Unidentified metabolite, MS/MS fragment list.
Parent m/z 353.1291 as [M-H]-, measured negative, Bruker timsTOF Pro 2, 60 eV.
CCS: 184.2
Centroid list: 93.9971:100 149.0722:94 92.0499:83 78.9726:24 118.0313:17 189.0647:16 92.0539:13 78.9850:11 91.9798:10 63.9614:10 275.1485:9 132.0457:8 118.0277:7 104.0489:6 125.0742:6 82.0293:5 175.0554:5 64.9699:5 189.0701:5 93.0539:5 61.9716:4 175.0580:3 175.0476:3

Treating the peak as [M-H]- leaves a neutral of 353.1291 + 1.0073 = 354.1364 Da.
76 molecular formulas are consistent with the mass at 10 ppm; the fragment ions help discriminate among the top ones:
C15H22N4O4S +0.6 ppm, 99%
C14H20FN6O2P -1.6 ppm, 92%
C12H23FN4O5S -2.7 ppm, 98%
C13H27N2O5PS -4.1 ppm, 94%
Rather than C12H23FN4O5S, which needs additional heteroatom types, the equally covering C15H22N4O4S is selected (+0.6 ppm, RDBE 7).
Going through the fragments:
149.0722 C8H9N2O-, loss of C7H12N2O3S
118.0313 C7H4NO-, loss of C8H17N3O3S
93.9971 CH4NO2S-, loss of C14H17N3O2
92.0499 C6H6N-, loss of C9H15N3O4S
78.9726 HNO2S-, loss of C15H20N3O2
Here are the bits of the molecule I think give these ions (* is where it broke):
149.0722 *Nc1cccc(C(=O)NC)c1
93.9971 *N(*)S(C)(=O)=O
92.0499 *Nc1cccc(*)c1
So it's CNC(=O)c1cccc(NC(=O)CN2CCN(S(C)(=O)=O)CC2)c1, which fits C15H22N4O4S.
